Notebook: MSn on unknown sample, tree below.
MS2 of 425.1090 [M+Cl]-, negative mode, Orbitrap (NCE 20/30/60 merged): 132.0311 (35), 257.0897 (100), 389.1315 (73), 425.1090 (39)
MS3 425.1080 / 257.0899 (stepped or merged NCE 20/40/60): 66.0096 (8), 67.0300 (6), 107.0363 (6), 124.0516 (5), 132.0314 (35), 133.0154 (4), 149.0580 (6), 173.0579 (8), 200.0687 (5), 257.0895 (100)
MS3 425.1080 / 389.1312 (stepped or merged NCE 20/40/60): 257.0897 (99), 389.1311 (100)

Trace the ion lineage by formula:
C15H18ClN8O5-, minus C5H9ClO4 gives C10H9N8O-
C15H18ClN8O5-, minus ClH gives C15H17N8O5-
Question: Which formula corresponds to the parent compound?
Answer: C15H18N8O5
Question: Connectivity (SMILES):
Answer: CNC(=O)c1cnn(-c2nc(N)c3ncn(C4OC(CO)C(O)C4O)c3n2)c1
Question: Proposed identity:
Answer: Regadenoson
